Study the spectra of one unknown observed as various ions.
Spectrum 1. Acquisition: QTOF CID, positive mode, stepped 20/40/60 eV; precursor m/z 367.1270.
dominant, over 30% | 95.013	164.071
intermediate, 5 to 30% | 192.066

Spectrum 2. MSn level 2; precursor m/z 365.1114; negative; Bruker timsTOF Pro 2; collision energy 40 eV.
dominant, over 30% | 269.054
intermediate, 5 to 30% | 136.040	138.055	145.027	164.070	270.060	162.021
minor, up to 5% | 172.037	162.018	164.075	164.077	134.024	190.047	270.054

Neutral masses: 366.1197 from 367.1270 as [M+H]+; 366.1187 from 365.1114 as [M-H]-.
Molecular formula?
C18H17F3N2O3
For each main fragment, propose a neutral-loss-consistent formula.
from the [M-H]- precursor, 269.054 C12H8F3N2O2-, 162.021 C8H4NO3-, 145.027 C7H4F3-, 138.055 C7H8NO2-, 136.040 C7H6NO2-
Deduced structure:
C(NC(=O)C1CCCN1C(=O)c1ccco1)c1cccc(C(F)(F)F)c1
